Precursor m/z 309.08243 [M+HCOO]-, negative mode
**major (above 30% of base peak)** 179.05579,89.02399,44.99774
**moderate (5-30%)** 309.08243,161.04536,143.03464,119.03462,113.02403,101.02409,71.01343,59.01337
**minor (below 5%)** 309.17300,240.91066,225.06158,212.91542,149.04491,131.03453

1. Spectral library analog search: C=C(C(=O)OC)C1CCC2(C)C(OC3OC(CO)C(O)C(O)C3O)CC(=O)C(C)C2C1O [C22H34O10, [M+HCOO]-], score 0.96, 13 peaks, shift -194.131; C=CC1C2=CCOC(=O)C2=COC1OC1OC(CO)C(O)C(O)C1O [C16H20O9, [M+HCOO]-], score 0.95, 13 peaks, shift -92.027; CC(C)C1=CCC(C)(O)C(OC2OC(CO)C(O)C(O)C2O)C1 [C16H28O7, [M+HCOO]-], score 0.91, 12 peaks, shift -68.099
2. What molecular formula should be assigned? C10H16O8
3. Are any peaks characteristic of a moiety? 113.02403 = hexuronic-acid or hexose ring fragment, 59.01337 = acetate or sugar cross-ring ion
4. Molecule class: Organooxygen compounds / Carbohydrates and carbohydrate conjugates
5. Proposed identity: Kinsenoside
6. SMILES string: O=C1CC(OC2OC(CO)C(O)C(O)C2O)CO1
7. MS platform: Orbitrap ID-X
8. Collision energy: NCE 15%
